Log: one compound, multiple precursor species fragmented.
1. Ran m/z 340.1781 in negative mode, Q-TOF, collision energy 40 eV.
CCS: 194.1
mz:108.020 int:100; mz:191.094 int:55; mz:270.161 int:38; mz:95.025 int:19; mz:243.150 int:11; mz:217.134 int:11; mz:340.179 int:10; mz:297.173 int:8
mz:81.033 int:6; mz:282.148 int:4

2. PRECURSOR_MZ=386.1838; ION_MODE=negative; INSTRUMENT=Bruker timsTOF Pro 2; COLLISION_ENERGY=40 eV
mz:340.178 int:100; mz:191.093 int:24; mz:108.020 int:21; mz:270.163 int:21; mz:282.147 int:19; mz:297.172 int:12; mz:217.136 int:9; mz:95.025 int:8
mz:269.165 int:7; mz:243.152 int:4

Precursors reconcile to 341.1854 from 340.1781 as [M-H]-; 341.1856 from 386.1838 as [M+HCOO]-.
Neutral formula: C18H23N5O2. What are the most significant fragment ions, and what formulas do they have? from the [M-H]- precursor, 297.173 C17H21N4O-, 217.134 C13H17N2O-, 191.094 C9H11N4O-, 108.020 C4H2N3O-, 95.025 C4H3N2O-. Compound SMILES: c1(CN2CC(C)C(C(=O)Nc3cnn(CC(N)=O)c3)C2)ccccc1. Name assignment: (3S,4S)-1-benzyl-N-[1-(carbamoylmethyl)-1H-pyrazol-4-yl]-4-methylpyrrolidine-3-carboxamide.
